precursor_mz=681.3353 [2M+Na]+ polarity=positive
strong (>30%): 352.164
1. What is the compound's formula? C18H23N3O3
2. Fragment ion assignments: 352.164 C18H23N3NaO3+
3. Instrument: Bruker timsTOF Pro 2
4. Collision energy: stepped 20/40/60 eV
5. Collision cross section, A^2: 260.1
